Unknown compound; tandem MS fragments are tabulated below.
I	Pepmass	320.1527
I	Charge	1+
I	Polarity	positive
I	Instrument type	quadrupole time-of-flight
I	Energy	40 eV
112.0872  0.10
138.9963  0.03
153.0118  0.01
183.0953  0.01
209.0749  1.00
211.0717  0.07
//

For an [M+H]+ ion, the uncharged species has mass 320.1527 - 1.0073 = 319.1454 Da.
There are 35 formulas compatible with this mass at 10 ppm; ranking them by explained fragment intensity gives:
C12H19F2N5O3 -0.5 ppm, 100%
C16H22N3O2P +1.4 ppm, 100%
C15H21N5OS -3.9 ppm, 100%
Fragment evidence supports C15H21N5OS and C12H19F2N5O3 equally; accepted formula C15H21N5OS at -3.9 ppm with RDBE 8.
Peak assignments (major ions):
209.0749 C10H13N2OS+, loss of C5H9N3
112.0872 C5H10N3+, loss of C10H12N2OS
Verdict: O=C(NCCn1cccn1)Nc1nc2c(s1)CCCCCC2 (formula C15H21N5OS).
